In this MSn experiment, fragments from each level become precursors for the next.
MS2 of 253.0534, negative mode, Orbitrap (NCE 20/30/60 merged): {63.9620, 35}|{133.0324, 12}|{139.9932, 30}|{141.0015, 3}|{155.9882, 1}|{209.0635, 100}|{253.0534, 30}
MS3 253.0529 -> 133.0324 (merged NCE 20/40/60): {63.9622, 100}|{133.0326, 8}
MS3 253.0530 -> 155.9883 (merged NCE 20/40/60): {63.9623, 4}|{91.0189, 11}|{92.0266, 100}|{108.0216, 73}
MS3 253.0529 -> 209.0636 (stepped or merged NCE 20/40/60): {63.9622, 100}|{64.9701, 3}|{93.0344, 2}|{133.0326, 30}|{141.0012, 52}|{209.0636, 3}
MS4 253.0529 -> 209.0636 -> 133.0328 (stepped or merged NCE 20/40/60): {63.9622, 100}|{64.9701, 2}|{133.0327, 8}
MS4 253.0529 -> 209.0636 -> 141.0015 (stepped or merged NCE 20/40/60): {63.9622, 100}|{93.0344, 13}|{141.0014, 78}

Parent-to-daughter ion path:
C12H13O4S- -(C7H4O2)-> C5H9O2S-
C12H13O4S- -(C6H9O)-> C6H4O3S-
C12H13O4S- -(CO2)-> C11H13O2S- -(C6H4)-> C5H9O2S-
C12H13O4S- -(CO2)-> C11H13O2S- -(C5H8)-> C6H5O2S-
1. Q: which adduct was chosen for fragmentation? [M-H]-
2. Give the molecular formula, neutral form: C12H14O4S
3. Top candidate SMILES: C1CCCC1S(=O)(=O)c1ccc(C(=O)O)cc1
4. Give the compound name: 4-(cyclopentanesulfonyl)benzoic acid
